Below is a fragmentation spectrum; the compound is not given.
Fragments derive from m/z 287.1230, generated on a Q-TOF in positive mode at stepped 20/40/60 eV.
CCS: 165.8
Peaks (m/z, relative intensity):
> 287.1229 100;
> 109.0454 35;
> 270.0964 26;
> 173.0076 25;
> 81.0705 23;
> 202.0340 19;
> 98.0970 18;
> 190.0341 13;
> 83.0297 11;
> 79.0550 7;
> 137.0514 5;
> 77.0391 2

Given [M+H]+, one obtains M = 287.1230 - 1.0073 = 286.1157 Da.
31 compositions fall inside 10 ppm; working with C13H19FN2O2S (+2.1 ppm; RDBE 5).
Interpretation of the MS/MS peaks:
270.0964 C13H17FNO2S+, loss of ammonia (H3N)
202.0340 C8H9FNO2S+, loss of C5H11N
190.0341 C7H9FNO2S+, loss of C6H11N
173.0076 C7H6FO2S+, loss of C6H14N2
109.0454 C7H6F+, loss of C6H14N2O2S; fluorobenzyl
98.0970 C6H12N+, loss of C7H8FNO2S
81.0705 C6H9+, loss of C7H11FN2O2S
Fragment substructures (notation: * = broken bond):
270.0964 *CC1CCCC1NS(=O)(=O)c1cc(C)ccc1F
202.0340 *C(*)NS(=O)(=O)c1cc(C)ccc1F
190.0341 *NS(=O)(=O)c1cc(C)ccc1F
173.0076 *S(=O)(=O)c1cc(C)ccc1F
With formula C13H19FN2O2S, the structure that explains the spectrum is Cc1ccc(F)c(S(=O)(=O)NC2CCCC2CN)c1.
